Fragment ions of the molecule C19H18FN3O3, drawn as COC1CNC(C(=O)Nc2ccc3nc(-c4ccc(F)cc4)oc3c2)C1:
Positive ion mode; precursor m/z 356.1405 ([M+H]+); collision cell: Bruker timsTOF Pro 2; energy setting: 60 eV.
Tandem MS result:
Tall, above 30% of base peak: 68.050; 80.050; 100.076; 229.077 | Medium, 5-30%: 108.045; 122.040; 184.056; 201.084 | Short, below 5%: 70.030; 81.033; 106.030; 123.025; 157.076; 174.070; 228.069; 239.063
Ion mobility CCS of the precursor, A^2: 188.1
